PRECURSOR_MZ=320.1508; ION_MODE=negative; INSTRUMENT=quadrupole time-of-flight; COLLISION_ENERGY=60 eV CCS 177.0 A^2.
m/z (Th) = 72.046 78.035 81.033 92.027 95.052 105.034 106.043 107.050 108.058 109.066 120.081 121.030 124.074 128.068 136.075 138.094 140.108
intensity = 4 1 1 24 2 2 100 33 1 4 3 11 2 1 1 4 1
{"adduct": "[M-H]-", "neutral_mass": "321.1576", "precursor_ion": "C17H22NO5-", "fragments": "138.094 C8H12NO-, 121.030 C7H5O2-, 109.066 C7H9O-, 107.050 C7H7O-, 106.043 C7H6O-, 92.027 C6H4O-, 72.046 C3H6NO-", "formula": "C17H23NO5", "rdbe": "7", "groups": "carboxylic acid, amide, methoxy, benzene ring, piperidine", "smiles": "COc1cccc(COC(C)C(=O)N2CCC(C(=O)O)CC2)c1"}
